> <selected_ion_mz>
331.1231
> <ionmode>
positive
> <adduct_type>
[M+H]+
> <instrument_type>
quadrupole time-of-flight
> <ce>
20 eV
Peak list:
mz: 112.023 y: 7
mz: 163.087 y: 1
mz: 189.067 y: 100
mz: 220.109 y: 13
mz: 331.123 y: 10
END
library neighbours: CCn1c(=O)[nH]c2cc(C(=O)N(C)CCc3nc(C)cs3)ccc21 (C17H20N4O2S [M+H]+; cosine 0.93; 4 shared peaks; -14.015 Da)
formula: C16H18N4O2S
groups: amide, benzene ring, imidazole, thiazole
smiles: CCn1c(=O)[nH]c2cc(C(=O)N(C)CCc3nccs3)ccc21
